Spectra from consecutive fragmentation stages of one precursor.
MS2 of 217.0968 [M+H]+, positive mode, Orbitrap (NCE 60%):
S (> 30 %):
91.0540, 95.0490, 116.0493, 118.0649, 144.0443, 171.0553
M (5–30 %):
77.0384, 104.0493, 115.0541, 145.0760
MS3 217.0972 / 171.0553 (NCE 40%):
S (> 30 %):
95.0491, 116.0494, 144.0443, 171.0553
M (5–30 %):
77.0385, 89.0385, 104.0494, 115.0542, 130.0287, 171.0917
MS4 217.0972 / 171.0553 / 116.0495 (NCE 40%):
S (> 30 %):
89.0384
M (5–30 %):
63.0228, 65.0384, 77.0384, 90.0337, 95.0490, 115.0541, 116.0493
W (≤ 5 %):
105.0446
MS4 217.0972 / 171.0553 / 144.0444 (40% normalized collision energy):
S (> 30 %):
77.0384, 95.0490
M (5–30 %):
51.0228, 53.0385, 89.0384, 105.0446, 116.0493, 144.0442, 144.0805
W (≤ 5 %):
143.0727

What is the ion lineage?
C12H13N2O2+, minus C2H6O gives C10H7N2O+, minus C2HNO gives C8H6N+
C12H13N2O2+, minus C2H6O gives C10H7N2O+, minus CHN gives C9H6NO+
formula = C12H12N2O2
smiles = OC(=O)c1cnn(CC)c1-c1ccccc1
name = 1-ethyl-5-phenyl-1H-pyrazole-4-carboxylic acid
